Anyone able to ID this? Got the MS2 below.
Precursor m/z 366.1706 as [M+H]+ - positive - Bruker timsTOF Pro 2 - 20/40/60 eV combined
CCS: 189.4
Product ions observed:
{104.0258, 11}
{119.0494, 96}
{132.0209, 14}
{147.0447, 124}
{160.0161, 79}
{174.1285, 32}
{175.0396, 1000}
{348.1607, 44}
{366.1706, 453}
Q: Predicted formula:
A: C22H23NO4
Q: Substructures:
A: amide; alcohol; methoxy; benzene ring; piperidine; furan
Q: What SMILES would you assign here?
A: COc1ccc2occ(C(=O)N3CCC(c4ccccc4)C(CO)C3)c2c1
